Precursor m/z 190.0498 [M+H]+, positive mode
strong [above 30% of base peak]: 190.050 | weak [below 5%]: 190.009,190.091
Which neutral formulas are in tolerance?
C10H7NO3 (-0.4 ppm), C8H9F2NS (+0.8 ppm), C5H8ClN5O (+4.2 ppm)
Formula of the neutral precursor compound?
C10H7NO3
Instrument:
Orbitrap ID-X
Collision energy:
NCE 20%
